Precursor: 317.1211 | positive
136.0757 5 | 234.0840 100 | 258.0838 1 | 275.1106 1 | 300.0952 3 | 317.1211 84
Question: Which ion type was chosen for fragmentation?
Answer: [M+H]+
Question: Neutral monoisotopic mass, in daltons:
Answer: 316.1136
Question: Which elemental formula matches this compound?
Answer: C16H14F2N4O
Question: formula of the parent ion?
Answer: C16H15F2N4O+
Question: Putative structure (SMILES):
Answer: C1CCN(c2cnc3cc(F)c(F)cc3n2)C1c1cc(C)on1
Question: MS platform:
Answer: Orbitrap ID-X
Question: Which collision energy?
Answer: 20% (normalized)
